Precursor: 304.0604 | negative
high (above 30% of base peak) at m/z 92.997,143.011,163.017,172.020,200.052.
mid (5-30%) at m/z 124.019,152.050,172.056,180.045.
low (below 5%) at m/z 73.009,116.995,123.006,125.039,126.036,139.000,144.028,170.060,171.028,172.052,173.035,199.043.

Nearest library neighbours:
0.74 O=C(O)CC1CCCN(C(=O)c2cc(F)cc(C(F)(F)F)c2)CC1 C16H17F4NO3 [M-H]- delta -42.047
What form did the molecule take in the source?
[M-H]-
Which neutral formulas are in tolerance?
C13H11F4NO3 (+0.6 ppm), C8H13Cl2N9 (+1.9 ppm), C9H21FNO3PS2 (-2.5 ppm), C10H12F5NO4 (-3.2 ppm); 57 CHNOPSFCl formulas within 10 ppm
Determine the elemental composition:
C13H11F4NO3
Fragment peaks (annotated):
200.052 C12H7FNO-, 199.043 C12H6FNO-, 172.056 C11H7FN-, 163.017 C7H3F4-, 143.011 C7H2F3-
Which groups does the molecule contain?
carboxylic acid; amide; benzene ring; pyrrolidine; trifluoromethyl; aryl fluoride
Suggested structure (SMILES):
O=C(O)C1CCCN1C(=O)c1cc(F)cc(C(F)(F)F)c1
Instrument:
Bruker timsTOF Pro 2
Which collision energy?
60 eV
CCS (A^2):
162.7
